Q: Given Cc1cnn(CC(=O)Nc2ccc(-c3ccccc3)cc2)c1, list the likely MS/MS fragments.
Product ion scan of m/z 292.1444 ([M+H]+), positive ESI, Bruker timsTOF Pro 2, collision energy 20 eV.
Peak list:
292.1451 100
274.1338 7
210.0917 4
182.0971 22
123.0554 2
95.0605 99
83.0606 3
CCS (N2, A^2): 176.8
